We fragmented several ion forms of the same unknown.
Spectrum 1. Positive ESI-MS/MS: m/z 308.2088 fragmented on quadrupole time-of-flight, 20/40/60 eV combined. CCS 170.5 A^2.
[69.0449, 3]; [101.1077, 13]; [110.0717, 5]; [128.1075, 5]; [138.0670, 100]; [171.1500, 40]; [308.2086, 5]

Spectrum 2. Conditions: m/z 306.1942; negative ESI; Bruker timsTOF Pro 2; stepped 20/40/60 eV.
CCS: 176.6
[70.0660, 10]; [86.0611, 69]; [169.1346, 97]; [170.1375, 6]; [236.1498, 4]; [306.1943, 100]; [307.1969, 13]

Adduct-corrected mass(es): 307.2015 from 308.2088 as [M+H]+, 307.2015 from 306.1942 as [M-H]-.
Question: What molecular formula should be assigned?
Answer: C15H25N5O2
Question: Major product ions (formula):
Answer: from the [M-H]- precursor, 236.1498 C11H18N5O-, 169.1346 C9H17N2O-, 86.0611 C4H8NO-, 70.0660 C4H8N-
Question: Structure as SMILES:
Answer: CCCC(=O)N1CCCN(C(=O)Nc2cc(C)nn2C)CC1
